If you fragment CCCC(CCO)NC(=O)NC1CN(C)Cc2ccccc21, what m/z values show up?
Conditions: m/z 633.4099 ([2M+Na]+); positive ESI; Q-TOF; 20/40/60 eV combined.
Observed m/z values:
328.200 = 100 C17H27N3NaO2+ | 166.083 = 6 C7H13NNaO2+ | 185.109 = 5 C12H13N2+ | 140.106 = 2 C8H14NO+
Ion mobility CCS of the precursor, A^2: 249.8
